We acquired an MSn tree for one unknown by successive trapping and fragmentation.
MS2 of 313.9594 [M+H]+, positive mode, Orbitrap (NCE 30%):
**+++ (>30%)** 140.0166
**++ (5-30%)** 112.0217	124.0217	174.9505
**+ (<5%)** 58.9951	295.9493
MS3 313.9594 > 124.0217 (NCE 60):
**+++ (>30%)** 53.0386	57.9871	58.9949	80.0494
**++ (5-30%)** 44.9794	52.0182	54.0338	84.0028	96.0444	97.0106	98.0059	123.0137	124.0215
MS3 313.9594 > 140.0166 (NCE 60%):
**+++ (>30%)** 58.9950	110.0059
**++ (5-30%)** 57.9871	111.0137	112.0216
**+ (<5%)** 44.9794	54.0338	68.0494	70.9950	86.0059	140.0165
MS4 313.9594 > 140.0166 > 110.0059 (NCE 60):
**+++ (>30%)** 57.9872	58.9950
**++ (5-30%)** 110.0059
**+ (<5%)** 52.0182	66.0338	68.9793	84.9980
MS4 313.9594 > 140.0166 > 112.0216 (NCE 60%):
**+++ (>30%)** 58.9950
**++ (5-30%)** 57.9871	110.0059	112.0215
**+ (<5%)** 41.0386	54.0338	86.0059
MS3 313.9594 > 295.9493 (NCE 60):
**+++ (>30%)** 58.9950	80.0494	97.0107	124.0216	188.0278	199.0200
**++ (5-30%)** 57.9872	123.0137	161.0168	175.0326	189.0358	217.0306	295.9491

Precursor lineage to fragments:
C10H9BrN3O2S+ -(C4H3BrN2O2)-> C6H6NS+
C10H9BrN3O2S+ -(C4H3BrN2O)-> C6H6NOS+ -(CH2O)-> C5H4NS+
C10H9BrN3O2S+ -(C4H3BrN2O)-> C6H6NOS+ -(CO)-> C5H6NS+
C10H9BrN3O2S+ -(H2O)-> C10H7BrN3OS+
- Neutral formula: C10H8BrN3O2S
- Annotation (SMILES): Brc1cnc(OC2(c3nccs3)COC2)nc1
